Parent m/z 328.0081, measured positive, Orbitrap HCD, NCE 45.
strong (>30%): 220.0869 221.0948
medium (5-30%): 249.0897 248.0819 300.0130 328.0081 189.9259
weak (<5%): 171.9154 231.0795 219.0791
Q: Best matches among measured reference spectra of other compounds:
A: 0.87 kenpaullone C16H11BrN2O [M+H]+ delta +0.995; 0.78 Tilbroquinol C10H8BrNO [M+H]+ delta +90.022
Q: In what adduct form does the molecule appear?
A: [M+H]+
Q: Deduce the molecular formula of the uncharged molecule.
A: C15H10BrN3O
Q: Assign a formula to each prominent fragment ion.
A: 300.0130 C14H11BrN3+; 249.0897 C15H11N3O+; 248.0819 C15H10N3O+; 221.0948 C14H11N3+; 220.0869 C14H10N3+
Q: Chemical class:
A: Indoles
Q: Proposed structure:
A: O=C1Cc2c([nH]c3ccc(Br)cc23)-c2ncccc2N1
Q: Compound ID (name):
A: 1-Azakenpaullone
